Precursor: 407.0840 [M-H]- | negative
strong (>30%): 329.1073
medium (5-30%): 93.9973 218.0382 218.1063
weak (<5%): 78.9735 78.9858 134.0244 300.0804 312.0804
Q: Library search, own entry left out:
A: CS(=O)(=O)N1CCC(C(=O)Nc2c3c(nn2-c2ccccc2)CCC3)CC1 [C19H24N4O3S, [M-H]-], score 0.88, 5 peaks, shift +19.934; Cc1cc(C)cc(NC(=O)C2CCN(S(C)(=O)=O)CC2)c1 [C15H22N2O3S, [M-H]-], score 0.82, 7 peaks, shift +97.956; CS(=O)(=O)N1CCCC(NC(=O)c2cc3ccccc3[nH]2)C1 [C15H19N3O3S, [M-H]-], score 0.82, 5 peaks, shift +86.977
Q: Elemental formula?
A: C19H21ClN2O4S
Q: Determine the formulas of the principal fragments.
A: 329.1073 C18H18ClN2O2-, 218.0382 C12H9ClNO-, 93.9973 CH4NO2S-
Q: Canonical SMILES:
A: c1cc(Oc2ccccc2Cl)ccc1NC(=O)C1CCN(S(C)(=O)=O)CC1
Q: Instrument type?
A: Bruker timsTOF Pro 2
Q: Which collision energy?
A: 40 eV
Q: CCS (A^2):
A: 204.7
